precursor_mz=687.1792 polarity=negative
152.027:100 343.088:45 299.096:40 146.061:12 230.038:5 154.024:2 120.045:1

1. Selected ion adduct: [2M-H]-
2. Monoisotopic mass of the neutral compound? 344.0928
3. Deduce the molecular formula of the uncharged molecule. C18H17ClN2O3
4. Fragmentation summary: 299.096 C17H16ClN2O-, 152.027 C8H7ClN-, 146.061 C9H8NO-
5. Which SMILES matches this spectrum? O=C(O)c1cccc(C(=O)N2CCN(c3cccc(Cl)c3)CC2)c1
6. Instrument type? Bruker timsTOF Pro 2
7. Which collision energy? 60 eV
8. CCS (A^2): 266.4
